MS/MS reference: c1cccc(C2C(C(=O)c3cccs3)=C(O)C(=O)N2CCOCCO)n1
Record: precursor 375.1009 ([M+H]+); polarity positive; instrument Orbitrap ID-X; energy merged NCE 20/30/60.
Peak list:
(110.990 96) (C5H3OS+)
(132.044 17) (C8H6NO+)
(133.076 14) (C8H9N2+)
(160.039 35) (C9H6NO2+)
(173.071 20) (C10H9N2O+)
(201.066 20) (C11H9N2O2+)
(229.061 32) (C12H9N2O3+)
(242.027 19) (C13H8NO2S+)
(247.072 25) (C12H11N2O4+)
(291.098 45) (C14H15N2O5+)
(313.065 19) (C16H13N2O3S+)
(375.101 100) (C18H19N2O5S+)
